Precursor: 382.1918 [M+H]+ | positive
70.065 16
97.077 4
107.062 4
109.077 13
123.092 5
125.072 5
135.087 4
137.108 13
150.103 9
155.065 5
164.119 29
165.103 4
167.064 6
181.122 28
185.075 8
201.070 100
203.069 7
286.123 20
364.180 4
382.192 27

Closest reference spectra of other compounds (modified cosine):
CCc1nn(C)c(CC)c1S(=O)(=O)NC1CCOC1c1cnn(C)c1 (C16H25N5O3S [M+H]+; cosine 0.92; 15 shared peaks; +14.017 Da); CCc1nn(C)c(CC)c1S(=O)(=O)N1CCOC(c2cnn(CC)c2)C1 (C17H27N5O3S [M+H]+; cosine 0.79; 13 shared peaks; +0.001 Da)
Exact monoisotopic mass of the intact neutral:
381.1835
Candidate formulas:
C17H27N5O3S (+2.8 ppm), C10H21F6N9 (+5.5 ppm), C20H29FNO3P (-6.3 ppm); 61 CHNOPSFCl formulas within 10 ppm
Which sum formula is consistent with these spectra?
C17H27N5O3S
Identify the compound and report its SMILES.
CCn1cc(C2OCCC2NS(=O)(=O)c2c(CC)nn(C)c2CC)cn1
MS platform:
Bruker timsTOF Pro 2
Collision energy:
stepped 20/40/60 eV
Collision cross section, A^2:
193.2
